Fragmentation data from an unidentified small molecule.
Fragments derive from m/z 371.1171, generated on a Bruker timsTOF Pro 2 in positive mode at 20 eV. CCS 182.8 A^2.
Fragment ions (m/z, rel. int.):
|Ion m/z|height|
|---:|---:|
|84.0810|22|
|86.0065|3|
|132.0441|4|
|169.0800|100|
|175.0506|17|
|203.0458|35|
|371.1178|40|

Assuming [M+H]+, subtracting the adduct gives 371.1171 - 1.0073 = 370.1098 Da for the neutral.
Accurate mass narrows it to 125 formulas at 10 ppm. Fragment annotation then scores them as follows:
C18H18N4O3S -0.4 ppm, 100%
C11H18N10OS2 -2.2 ppm, 100%
C15H16F2N4O5 +2.6 ppm, 100%
Coverage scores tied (C18H18N4O3S, C11H18N10OS2); formula set to C18H18N4O3S (-0.4 ppm, RDBE 12).
How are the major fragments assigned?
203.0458 C10H7N2O3+, loss of C8H12N2S
175.0506 C9H7N2O2+, loss of C9H12N2OS
169.0800 C8H13N2S+, loss of C10H6N2O3
86.0065 C3H4NS+, loss of C15H15N3O3
84.0810 C5H10N+, loss of C13H9N3O3S; tetrahydropyridinium (piperidine type)
Substructures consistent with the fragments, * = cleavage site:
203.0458 *C(=O)Cn1c(=O)[nH]c(=O)c2ccccc21
175.0506 *Cn1c(=O)[nH]c(=O)c2ccccc21
169.0800 *N1CCCCC1c1nccs1
86.0065 *c1nccs1
The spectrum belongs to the C18H18N4O3S compound O=C(Cn1c(=O)[nH]c(=O)c2ccccc21)N1CCCCC1c1nccs1.
